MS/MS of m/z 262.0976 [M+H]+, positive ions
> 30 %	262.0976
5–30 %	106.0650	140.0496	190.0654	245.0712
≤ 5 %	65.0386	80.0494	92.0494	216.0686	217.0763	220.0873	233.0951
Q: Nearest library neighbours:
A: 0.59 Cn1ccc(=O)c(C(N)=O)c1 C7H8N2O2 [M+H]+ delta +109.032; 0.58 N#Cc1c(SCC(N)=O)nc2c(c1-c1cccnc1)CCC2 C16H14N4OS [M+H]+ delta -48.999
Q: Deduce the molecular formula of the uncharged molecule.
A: C16H11N3O
Q: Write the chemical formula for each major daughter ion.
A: 245.0712 C16H9N2O+, 216.0686 C15H8N2+
Q: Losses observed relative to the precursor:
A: H3N (ammonia) to 245.0712
Q: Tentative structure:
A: N=c1cc2oc3cc(N)ccc3nc-2c2ccccc12
Q: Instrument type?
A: Orbitrap ID-X
Q: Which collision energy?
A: merged NCE 20/60/75
